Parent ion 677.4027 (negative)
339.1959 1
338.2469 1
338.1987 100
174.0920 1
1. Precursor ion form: [2M-H]-
2. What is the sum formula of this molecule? C19H25N5O
3. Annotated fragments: 338.1987 C19H24N5O-
4. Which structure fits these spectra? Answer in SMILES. O=C(c1ccccc1)N1CCC(CN2CCCC(c3nnc[nH]3)C2)C1
5. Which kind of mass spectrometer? Bruker timsTOF Pro 2
6. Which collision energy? 40 eV
7. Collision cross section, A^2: 259.1
